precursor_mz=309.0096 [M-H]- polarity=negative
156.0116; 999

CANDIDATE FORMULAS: C15H12Cl2O3 (+1.7 ppm), C11H4F6N2O2 (-2.6 ppm), C13H11ClN2O3S (-3.3 ppm); 45 CHNOPSFCl formulas within 5 ppm
FORMULA: C13H11ClN2O3S
SMILES: COC(=O)c1sccc1NC(=O)Nc1ccc(Cl)cc1
INSTRUMENT: Orbitrap ID-X
COLLISION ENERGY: NCE 15
